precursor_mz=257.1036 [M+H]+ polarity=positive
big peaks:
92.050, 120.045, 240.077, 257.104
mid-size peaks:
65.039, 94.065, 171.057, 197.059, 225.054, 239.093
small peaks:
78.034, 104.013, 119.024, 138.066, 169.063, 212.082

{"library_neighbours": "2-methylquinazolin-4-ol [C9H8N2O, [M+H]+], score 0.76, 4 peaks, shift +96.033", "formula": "C13H12N4O2", "precursor_ion": "C13H13N4O2+", "smiles": "Cc1ncccc1C(=O)Nc1cccc(C(N)=O)n1", "instrument": "Bruker timsTOF Pro 2", "collision_energy": "20/40/60 eV combined", "ccs": "151.6"}
